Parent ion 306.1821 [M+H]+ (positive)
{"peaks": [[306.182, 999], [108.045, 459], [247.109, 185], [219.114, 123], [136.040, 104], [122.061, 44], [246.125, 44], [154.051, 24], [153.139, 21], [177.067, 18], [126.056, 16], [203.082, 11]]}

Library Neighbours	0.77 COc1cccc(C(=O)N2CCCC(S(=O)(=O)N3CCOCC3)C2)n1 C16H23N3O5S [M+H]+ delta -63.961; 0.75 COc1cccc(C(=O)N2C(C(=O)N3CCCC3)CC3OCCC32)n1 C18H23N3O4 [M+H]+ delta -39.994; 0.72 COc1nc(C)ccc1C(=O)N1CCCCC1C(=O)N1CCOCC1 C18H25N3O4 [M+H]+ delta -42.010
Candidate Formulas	C13H24FN3O4 (-0.9 ppm), C16H23N3O3 (+2.9 ppm), C15H28ClNO3 (-3.1 ppm), C14H25F2N3S (+3.6 ppm), C14H20FN7 (-5.2 ppm); 16 CHNOPSFCl formulas within 10 ppm
Formula	C16H23N3O3
Smiles	CCCNC(=O)C1CCCN(C(=O)c2cccc(=O)n2C)C1
Instrument	Bruker timsTOF Pro 2
Collision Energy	20/40/60 eV combined
Ccs	173.0
